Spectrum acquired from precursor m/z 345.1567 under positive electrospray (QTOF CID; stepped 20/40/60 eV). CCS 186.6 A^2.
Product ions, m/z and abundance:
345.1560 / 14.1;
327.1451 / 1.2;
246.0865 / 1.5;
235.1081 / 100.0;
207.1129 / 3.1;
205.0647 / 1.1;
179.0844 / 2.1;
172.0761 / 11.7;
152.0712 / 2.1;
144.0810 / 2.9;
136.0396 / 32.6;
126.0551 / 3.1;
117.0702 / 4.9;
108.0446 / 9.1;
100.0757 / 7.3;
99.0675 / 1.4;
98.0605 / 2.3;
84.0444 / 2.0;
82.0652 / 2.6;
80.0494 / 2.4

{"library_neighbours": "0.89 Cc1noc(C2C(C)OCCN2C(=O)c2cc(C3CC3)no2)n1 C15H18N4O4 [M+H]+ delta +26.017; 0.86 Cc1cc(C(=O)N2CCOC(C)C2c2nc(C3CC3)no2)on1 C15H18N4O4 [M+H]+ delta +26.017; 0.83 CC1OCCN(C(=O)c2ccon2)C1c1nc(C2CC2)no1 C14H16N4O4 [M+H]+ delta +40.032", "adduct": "[M+H]+", "formula": "C17H20N4O4", "precursor_ion": "C17H21N4O4+", "diagnostic_ions": "100.0757 = methylene-morpholinium", "groups": "amide; morpholine", "smiles": "CC1OCCN(C(=O)c2cc(C3CC3)no2)C1c1nc(C2CC2)no1", "name": "(2R,3S)-3-(3-cyclopropyl-1,2,4-oxadiazol-5-yl)-4-(3-cyclopropyl-1,2-oxazole-5-carbonyl)-2-methylmorpholine"}
